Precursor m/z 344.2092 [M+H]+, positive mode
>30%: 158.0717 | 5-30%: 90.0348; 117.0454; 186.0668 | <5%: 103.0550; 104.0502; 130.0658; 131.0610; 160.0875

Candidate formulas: C16H30N3O3P (-1.6 ppm), C18H25N5O2 (+3.2 ppm), C13H26ClN9 (+5.7 ppm); 27 CHNOPSFCl formulas within 10 ppm
Predicted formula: C18H25N5O2
Proposed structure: Cc1nc(-c2cccc(C(=O)NCC(C)N3CCOCC3C)c2)n[nH]1
Library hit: 3-(5-methyl-1H-1,2,4-triazol-3-yl)-N-[2-(3-methylmorpholin-4-yl)propyl]benzamide
Instrument: Bruker timsTOF Pro 2
Energy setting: 60 eV
